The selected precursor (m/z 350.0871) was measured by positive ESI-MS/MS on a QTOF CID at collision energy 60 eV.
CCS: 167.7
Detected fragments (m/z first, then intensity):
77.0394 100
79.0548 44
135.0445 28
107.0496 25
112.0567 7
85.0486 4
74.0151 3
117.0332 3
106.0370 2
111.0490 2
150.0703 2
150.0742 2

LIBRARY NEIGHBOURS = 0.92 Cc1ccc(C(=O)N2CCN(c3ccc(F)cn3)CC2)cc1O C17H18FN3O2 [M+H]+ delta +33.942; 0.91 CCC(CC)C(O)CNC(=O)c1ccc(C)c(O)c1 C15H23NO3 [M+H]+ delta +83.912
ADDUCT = [M+H]+
FORMULA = C14H17F2NO5S
NAME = 3-{[4,4-difluoro-3-(hydroxymethyl)piperidin-1-yl]sulfonyl}-2-methylbenzoic acid
SMILES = Cc1c(C(=O)O)cccc1S(=O)(=O)N1CCC(F)(F)C(CO)C1
